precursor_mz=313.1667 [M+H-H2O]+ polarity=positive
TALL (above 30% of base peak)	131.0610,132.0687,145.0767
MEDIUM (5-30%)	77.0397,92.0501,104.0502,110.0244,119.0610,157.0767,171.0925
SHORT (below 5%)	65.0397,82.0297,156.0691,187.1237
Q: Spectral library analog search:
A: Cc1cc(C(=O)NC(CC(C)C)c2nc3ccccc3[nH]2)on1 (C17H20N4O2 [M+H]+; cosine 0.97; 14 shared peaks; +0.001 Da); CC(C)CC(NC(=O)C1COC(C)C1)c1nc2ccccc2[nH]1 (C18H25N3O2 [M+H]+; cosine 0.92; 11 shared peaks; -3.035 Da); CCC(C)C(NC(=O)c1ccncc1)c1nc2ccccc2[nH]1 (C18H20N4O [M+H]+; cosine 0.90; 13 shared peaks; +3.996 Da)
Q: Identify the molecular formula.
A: C17H22N4O3
Q: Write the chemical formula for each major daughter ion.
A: 157.0767 C10H9N2+; 145.0767 C9H9N2+; 132.0687 C8H8N2+; 131.0610 C8H7N2+; 119.0610 C7H7N2+; 110.0244 C5H4NO2+; 104.0502 C7H6N+; 92.0501 C6H6N+
Q: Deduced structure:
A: COc1c(C2CCCN2C(=O)c2cc(C3CC3)on2)c(C)nn1C
Q: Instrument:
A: Bruker timsTOF Pro 2
Q: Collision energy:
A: 60 eV
Q: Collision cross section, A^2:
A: 181.4
